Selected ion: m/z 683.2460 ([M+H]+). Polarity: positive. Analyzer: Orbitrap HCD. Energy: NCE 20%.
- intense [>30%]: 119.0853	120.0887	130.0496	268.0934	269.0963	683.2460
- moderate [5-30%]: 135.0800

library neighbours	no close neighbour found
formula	C35H42N2O8S2
fragments	119.0853 C9H11+
groups	carboxylic acid; aniline nitrogen; sulfonic acid; benzene ring
smiles	CCN1C(=CC=CC=CC=CC2=[N+](CCCCCC(=O)O)c3ccc(S(=O)(=O)O)cc3C2(C)C)C(C)(C)c2cc(S(=O)(=O)[O-])ccc21
